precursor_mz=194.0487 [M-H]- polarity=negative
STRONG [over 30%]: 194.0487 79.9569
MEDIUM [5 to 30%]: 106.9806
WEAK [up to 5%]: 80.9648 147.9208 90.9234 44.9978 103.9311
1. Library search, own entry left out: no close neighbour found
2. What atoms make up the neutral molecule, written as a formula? C6H13NO4S
3. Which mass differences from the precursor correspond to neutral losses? C4H9NO (morpholine) to 106.9806
4. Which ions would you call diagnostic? 79.9569 = SO3 radical anion
5. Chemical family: Organoheterocyclic compounds > Oxazinanes > Morpholines
6. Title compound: MES
7. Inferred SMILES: S(=O)(=O)(O)CCN1CCOCC1
8. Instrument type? Orbitrap ID-X, MSn scans merged into one pseudo-MS2
9. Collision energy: stepped or merged NCE 20/40/45/60
